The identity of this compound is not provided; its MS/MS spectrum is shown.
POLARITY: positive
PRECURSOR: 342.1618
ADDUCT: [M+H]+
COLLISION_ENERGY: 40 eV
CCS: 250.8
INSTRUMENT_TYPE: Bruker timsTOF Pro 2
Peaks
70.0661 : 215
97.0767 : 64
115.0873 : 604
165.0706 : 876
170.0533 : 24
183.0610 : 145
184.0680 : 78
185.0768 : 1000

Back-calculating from [M+H]+, 342.1618 - 1.0073 yields a neutral mass of 341.1545 Da.
At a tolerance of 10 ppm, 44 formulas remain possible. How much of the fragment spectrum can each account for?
C10H22F2N7O2P +1.3 ppm, 89%
C19H20FN3O2 +1.7 ppm, 90%
C12H17F2N9O +6.2 ppm, 90%
Same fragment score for C19H20FN3O2 and C12H17F2N9O; reported formula C19H20FN3O2 (error +1.7 ppm, RDBE 11).
Working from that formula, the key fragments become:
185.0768 C13H10F+, loss of C6H11N3O2
184.0680 C13H9F+, loss of C6H12N3O2
183.0610 C13H8F+, loss of C6H13N3O2
115.0873 C5H11N2O+, loss of C14H10FNO
97.0767 C5H9N2+, loss of C14H12FNO2
70.0661 C4H8N+, loss of C15H13FN2O2
Fragment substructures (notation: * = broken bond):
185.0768 *C(c1ccccc1)c1cccc(F)c1
184.0680 *C(c1ccccc1)c1cccc(F)c1
183.0610 *C(c1ccccc1)c1cccc(F)c1
115.0873 *NC1CCCNC1=O
The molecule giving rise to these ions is O=C(NC1CCCNC1=O)NC(c1ccccc1)c1cccc(F)c1 (C19H20FN3O2).
